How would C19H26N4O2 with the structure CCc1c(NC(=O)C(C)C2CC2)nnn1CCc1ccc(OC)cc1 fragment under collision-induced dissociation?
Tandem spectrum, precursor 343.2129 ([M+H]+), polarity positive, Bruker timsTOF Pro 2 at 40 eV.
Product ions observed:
m/z 77.039 | 47 = C6H5+; 79.055 | 72 = C6H7+; 103.055 | 84 = C8H7+; 105.070 | 361 = C8H9+; 120.058 | 67; 135.081 | 999 = C9H11O+
Collision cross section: 182.8
